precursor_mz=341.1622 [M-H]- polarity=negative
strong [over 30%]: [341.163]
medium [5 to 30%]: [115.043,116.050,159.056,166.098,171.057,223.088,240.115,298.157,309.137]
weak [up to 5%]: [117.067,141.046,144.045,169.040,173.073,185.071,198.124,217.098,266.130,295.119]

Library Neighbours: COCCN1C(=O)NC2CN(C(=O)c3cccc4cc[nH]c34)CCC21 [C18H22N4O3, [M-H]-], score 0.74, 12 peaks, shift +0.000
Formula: C18H22N4O3
Fragments: 298.157 C17H20N3O2-, 240.115 C14H14N3O-, 223.088 C14H11N2O-, 166.098 C8H12N3O-, 159.056 C9H7N2O-
Smiles: COCCN1C(=O)NC2CN(C(=O)c3cccc4[nH]ccc34)CCC21
Instrument: Bruker timsTOF Pro 2
Collision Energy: 40 eV
Ccs: 185.5
